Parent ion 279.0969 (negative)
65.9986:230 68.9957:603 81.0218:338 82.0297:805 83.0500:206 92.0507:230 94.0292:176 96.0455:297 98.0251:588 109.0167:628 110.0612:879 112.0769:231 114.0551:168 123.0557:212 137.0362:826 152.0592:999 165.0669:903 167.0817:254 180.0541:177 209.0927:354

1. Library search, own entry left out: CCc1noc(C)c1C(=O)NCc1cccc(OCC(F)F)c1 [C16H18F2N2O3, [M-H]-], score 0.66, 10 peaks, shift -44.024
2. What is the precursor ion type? [M-H]-
3. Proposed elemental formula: C11H15F3N2O3
4. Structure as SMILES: CCc1noc(C)c1C(=O)NCC(C)(O)C(F)(F)F
5. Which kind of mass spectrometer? Bruker timsTOF Pro 2
6. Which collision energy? 40 eV
